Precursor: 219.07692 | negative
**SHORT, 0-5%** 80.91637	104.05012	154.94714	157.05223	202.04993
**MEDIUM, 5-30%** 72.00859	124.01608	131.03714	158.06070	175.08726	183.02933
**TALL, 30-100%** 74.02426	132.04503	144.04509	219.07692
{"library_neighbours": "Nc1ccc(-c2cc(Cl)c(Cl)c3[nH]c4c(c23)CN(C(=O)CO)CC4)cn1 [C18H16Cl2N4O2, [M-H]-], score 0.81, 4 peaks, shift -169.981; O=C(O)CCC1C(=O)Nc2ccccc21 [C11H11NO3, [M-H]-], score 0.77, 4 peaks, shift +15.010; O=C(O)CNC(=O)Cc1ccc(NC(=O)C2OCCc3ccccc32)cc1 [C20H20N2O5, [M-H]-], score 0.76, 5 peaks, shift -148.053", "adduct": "[M-H]-", "formula": "C11H12N2O3", "fragments": "175.08726 C10H11N2O-; 158.06070 C10H8NO-; 144.04509 C9H6NO-; 132.04503 C8H6NO-; 131.03714 C8H5NO-; 104.05012 C7H6N-; 74.02426 C2H4NO2-; 72.00859 C2H2NO2-", "np_class": "Amino acids and Peptides / Small peptides / Aminoacids", "smiles": "c12ccc(O)cc1c(CC(N)C(=O)O)c[nH]2", "name": "5-hydroxy-L-tryptophan", "reported_from": "Homo sapiens", "instrument": "Orbitrap ID-X", "collision_energy": "NCE 20/30/60 merged"}
